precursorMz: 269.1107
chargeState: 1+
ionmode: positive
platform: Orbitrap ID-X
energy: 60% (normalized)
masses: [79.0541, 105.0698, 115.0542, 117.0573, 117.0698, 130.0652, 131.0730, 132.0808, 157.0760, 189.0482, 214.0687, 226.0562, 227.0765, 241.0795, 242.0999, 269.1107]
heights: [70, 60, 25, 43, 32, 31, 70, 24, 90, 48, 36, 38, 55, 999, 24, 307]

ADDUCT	[M+H]+
FORMULA	C16H16N2S
RDBE	10
GROUPS	benzene ring, imidazole, thiazole
NAME	Pifithrin-Beta
SMILES	c12nc(-c3ccc(C)cc3)cn1c1c(s2)CCCC1
